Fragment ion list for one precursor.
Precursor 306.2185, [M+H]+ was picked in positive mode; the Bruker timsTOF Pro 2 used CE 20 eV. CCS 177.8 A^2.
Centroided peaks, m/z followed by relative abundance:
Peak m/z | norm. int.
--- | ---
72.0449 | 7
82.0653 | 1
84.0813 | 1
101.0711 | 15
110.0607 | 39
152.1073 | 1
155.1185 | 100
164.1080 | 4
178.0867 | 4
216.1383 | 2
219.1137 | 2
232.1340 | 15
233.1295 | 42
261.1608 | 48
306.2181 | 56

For [M+H]+ the neutral molecule weighs 306.2185 - 1.0073 = 305.2112.
At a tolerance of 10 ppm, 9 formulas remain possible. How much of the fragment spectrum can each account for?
C14H28FN3O3 -0.8 ppm, 61%
C17H27N3O2 +2.9 ppm, 100%
C10H24FN9O +8.0 ppm, 99%
Of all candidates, C17H27N3O2 explains the product ions best (+2.9 ppm, RDBE 6).
Peak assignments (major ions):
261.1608 C15H21N2O2+, loss of dimethylamine or ethylamine (C2H7N)
233.1295 C13H17N2O2+, loss of C4H11N
232.1340 C14H18NO2+, loss of C3H10N2
155.1185 C8H15N2O+, loss of C9H13NO
110.0607 C6H8NO+, loss of C11H20N2O
101.0711 C4H9N2O+, loss of C13H19NO
72.0449 C3H6NO+, loss of C14H22N2O
Substructures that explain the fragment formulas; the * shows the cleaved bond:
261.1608 *C(=O)N1CCC(Nc2cccc(OCCC)c2)CC1
233.1295 *COc1cccc(NC2CCN(C(*)=O)CC2)c1
155.1185 *C1CCN(C(=O)N(C)C)CC1
110.0607 *C(=O)N1CCC(*)CC1
Note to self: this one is CCCOc1cccc(NC2CCN(C(=O)N(C)C)CC2)c1, C17H27N3O2.
